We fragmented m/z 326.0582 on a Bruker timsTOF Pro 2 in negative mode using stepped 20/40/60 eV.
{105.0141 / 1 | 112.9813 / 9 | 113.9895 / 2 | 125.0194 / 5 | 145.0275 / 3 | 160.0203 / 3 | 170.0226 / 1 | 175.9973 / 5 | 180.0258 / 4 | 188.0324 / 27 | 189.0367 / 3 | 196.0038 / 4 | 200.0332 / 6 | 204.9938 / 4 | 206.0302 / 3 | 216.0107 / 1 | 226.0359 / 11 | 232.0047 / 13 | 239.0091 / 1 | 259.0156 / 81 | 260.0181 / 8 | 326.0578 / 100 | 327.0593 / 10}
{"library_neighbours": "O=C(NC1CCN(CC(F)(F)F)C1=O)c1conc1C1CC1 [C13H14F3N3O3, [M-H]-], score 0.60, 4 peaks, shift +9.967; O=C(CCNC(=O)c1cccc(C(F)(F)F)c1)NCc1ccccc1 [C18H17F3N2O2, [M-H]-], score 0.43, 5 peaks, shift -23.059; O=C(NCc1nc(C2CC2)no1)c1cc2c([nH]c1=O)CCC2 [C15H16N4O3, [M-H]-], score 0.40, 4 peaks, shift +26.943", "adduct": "[M-H]-", "neutral_mass": "327.0653", "formula": "C14H12F3N3OS", "rdbe": "9", "smiles": "O=C(NCc1nnc(C2CC2)s1)c1ccc(C(F)F)c(F)c1"}
